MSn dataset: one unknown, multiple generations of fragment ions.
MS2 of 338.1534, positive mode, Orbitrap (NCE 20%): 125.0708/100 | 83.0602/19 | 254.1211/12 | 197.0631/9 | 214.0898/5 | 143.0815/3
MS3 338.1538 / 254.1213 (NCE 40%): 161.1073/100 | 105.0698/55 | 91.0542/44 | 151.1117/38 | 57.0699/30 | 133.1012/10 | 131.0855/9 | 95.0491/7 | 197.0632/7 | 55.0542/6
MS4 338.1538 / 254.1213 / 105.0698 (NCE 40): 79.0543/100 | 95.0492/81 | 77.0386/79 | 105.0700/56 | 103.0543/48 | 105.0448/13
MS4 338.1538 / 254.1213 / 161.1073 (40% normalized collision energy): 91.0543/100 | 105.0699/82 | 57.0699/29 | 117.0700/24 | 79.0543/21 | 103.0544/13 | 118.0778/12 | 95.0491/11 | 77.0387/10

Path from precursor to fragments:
C16H24N3O3S+, minus C3H4N2O gives C13H20NO2S+
Question: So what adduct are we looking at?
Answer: [M+H]+
Question: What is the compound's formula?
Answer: C16H23N3O3S
Question: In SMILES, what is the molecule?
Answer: Cc1nc(C(C)(C)NS(=O)(=O)c2ccc(C(C)(C)C)cc2)no1
